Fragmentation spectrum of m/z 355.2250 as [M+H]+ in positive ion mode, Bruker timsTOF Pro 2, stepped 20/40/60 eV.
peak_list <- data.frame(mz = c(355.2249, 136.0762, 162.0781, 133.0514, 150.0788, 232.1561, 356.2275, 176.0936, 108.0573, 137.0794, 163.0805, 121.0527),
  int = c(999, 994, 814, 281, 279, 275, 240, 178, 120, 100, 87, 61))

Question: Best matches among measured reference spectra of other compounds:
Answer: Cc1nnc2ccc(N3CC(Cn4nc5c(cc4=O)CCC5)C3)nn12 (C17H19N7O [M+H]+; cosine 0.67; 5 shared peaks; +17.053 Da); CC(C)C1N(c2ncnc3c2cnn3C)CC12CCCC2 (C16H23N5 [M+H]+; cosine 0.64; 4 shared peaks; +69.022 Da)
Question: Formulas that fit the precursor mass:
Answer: C19H26N6O (+2.6 ppm), C18H36ClFOS (+5.0 ppm), C14H32FN4O3P (-5.3 ppm), C20H31FO4 (-8.2 ppm); 33 CHNOPSFCl formulas within 10 ppm
Question: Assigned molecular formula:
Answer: C19H26N6O
Question: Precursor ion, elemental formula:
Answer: C19H27N6O+
Question: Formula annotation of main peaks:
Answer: 232.1561 C12H18N5+; 162.0781 C7H8N5+; 150.0788 C6H8N5+; 136.0762 C8H10NO+; 133.0514 C6H5N4+
Question: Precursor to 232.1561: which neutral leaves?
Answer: C7H9NO
Question: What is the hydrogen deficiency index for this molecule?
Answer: 10
Question: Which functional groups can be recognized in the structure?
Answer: methoxy; aniline nitrogen; benzene ring; pyrazole; pyrimidine
Question: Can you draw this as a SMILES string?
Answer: COc1cccc(NC(CNc2ncnc3c2cnn3C)C(C)(C)C)c1
